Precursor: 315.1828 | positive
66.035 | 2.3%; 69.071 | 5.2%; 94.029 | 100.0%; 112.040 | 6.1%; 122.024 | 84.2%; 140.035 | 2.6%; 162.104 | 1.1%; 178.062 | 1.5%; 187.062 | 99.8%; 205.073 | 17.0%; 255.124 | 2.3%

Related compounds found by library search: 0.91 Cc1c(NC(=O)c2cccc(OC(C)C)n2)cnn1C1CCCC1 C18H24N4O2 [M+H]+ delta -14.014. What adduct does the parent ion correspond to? [M+H]+. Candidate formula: C17H22N4O2. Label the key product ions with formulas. 205.073 C9H9N4O2+, 187.062 C9H7N4O+, 122.024 C6H4NO2+, 94.029 C5H4NO+, 69.071 C5H9+. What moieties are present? amide, pyridine, pyrazole. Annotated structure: CC(C)Oc1cccc(C(=O)Nc2cnn(C(C)C3CC3)c2)n1. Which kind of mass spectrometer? Bruker timsTOF Pro 2. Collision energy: 40 eV. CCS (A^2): 185.6.
